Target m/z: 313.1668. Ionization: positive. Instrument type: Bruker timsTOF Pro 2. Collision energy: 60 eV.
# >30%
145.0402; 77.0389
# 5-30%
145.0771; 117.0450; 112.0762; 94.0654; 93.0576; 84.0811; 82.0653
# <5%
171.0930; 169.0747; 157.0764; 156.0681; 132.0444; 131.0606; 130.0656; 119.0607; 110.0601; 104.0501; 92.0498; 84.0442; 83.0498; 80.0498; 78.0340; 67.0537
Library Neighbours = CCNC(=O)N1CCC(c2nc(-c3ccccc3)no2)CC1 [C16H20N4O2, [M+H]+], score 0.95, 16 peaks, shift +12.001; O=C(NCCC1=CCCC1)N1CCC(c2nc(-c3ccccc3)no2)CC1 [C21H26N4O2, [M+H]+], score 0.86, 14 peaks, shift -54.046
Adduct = [M+H]+
Candidate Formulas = C15H25N2O3P (-2.4 ppm), C17H20N4O2 (+2.9 ppm), C9H25ClN8S (-5.2 ppm), C12H21ClN8 (+5.6 ppm); 31 CHNOPSFCl formulas within 10 ppm
Formula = C17H20N4O2
Diagnostic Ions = 84.0811 = tetrahydropyridinium (piperidine type); 77.0389 = phenyl
Smiles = C=CCNC(=O)N1CCC(c2nc(-c3ccccc3)no2)CC1
